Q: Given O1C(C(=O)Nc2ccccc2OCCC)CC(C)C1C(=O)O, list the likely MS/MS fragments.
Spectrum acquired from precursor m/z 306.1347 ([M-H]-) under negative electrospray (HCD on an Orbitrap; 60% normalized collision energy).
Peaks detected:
• 57.034,113 (C3H5O-)
• 72.993,22 (C2HO3-)
• 99.045,26 (C5H7O2-)
• 107.038,313 (C6H5NO-)
• 108.046,524 (C6H6NO-)
• 118.030,110 (C7H4NO-)
• 118.041,22
• 134.025,1000 (C7H4NO2-)
• 144.046,21 (C9H6NO-)
• 162.056,34 (C9H8NO2-)
